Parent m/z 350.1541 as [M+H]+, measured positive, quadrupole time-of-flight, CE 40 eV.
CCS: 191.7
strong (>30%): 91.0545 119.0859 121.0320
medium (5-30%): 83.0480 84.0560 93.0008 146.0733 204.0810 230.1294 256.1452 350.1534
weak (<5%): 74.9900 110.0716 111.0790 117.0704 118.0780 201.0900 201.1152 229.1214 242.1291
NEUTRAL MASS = 349.1460
PRECURSOR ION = C17H24N3O3S+
FRAGMENTS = 146.0733 C5H12N3S+; 121.0320 C4H9O2S+; 119.0859 C9H11+; 93.0008 C2H5O2S+; 91.0545 C7H7+
DIAGNOSTIC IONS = 91.0545 = benzyl/tropylium
FORMULA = C17H23N3O3S
RDBE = 8
GROUPS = amide; benzene ring; pyrazole
SMILES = CCC(C(=O)Nc1cnn(CCS(=O)(=O)CC)c1)c1ccccc1
NAME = N-{1-[2-(ethanesulfonyl)ethyl]-1H-pyrazol-4-yl}-2-phenylbutanamide
